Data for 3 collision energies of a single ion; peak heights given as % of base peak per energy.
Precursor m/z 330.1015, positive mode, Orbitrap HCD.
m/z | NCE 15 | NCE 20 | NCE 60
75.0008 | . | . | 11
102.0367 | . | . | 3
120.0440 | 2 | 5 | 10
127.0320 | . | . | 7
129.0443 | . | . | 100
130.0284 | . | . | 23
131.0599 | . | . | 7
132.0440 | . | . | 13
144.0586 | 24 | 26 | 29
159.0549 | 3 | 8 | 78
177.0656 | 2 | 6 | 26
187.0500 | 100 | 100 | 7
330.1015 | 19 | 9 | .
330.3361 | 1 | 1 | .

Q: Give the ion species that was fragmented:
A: [M+H]+
Q: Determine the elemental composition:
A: C15H15N5O2S
Q: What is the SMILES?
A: CCCc1nnc(NC(=O)Cn2cnc3ccccc3c2=O)s1
